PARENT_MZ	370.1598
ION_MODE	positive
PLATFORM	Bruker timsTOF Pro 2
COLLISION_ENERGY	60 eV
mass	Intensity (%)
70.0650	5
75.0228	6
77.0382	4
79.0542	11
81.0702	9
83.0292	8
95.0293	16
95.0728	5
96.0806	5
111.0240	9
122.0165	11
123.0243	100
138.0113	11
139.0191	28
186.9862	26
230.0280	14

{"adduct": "[M+H]+", "neutral_mass": "369.1522", "precursor_ion": "C17H25FN3O3S+", "fragments": "186.9862 C7H4FO3S+; 123.0243 C7H4FO+; 95.0293 C6H4F+", "diagnostic_ions": "77.0382 = phenyl", "formula": "C17H24FN3O3S", "rdbe": "7", "groups": "amide; tertiary amine; sulfonamide; benzene ring; piperidine; aryl fluoride", "smiles": "CCNS(=O)(=O)c1ccc(F)c(C(=O)N2CCC23CCN(C)CC3)c1"}
